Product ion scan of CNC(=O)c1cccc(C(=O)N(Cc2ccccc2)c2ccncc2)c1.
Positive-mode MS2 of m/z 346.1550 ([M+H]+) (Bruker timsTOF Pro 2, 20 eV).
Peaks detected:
91.0545: 100
186.0916: 12
251.1180: 11
346.1554: 30
Ion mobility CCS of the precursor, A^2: 187.2
